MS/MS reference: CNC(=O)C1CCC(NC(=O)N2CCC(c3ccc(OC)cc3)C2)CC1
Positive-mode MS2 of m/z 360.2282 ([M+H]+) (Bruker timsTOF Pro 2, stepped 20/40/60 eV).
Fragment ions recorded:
83.0852 96
91.0542 144
105.0701 49
107.0495 63
121.0652 140
129.0701 56
131.0493 57
135.0447 77
139.1234 162
140.1075 403
146.0731 143
161.0968 422
178.1235 999
183.1137 582
204.1027 99
360.2280 224
